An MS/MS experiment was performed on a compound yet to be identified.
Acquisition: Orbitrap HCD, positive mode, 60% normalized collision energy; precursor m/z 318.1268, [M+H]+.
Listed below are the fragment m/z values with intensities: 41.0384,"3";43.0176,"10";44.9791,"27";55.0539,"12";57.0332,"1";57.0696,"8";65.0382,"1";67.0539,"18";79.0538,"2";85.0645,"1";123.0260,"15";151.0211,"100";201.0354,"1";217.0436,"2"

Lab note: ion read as [M+H]+, so M = 318.1268 - 1.0073 = 317.1195 Da.
24 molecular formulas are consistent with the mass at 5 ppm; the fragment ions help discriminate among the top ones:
C16H19N3O2S -0.9 ppm, 100%
C9H16FN9OS +4.0 ppm, 100%
C13H20FN3O3S -4.5 ppm, 99%
Equal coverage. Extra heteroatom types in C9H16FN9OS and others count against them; C16H19N3O2S stands (-0.9 ppm, RDBE 9).
Fragment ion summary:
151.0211 C8H7OS+, loss of C8H13N3O
123.0260 C7H7S+, loss of C9H13N3O2
67.0539 C5H7+, loss of C11H13N3O2S
57.0696 C4H9+, loss of C12H11N3O2S; butyl cation
55.0539 C4H7+, loss of C12H13N3O2S
44.9791 CHS+, loss of C15H19N3O2
43.0176 C2H3O+, loss of C14H17N3OS
Fragment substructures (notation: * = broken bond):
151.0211 *C(=O)c1ccccc1SC
123.0260 *c1ccccc1SC
The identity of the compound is CSc1ccccc1C(=O)Nc1cnn(C2CCOCC2)c1, formula C16H19N3O2S.
